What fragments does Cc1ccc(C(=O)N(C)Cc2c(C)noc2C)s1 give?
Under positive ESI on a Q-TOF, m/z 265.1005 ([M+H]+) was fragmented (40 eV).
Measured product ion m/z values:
Moderate: 68.050 [C4H6N+] 82.066 [C5H8N+] 97.011 [C5H5S+] 99.026 [C5H7S+] 110.060 [C6H8NO+] 138.038 [C7H8NS+] | Major: 125.006 [C6H5OS+]
CCS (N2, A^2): 160.0
